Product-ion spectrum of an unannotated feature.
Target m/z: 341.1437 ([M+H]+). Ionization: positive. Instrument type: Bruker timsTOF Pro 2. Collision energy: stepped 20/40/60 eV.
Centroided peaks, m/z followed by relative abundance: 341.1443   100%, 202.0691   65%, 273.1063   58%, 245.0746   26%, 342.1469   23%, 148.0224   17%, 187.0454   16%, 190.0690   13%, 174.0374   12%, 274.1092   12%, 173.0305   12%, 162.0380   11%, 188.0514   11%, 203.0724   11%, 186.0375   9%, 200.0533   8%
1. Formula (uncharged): C18H20N4OS
2. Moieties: amide; benzene ring; piperidine; imidazole; thiazole
3. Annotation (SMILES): O=C(CCn1ccnc1)N1CCCC(c2nc3ccccc3s2)C1
